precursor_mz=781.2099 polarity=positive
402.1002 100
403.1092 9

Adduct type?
[2M+Na]+
Neutral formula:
C18H19ClFN3O3
MS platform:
Bruker timsTOF Pro 2
Energy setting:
60 eV
CCS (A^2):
263.8
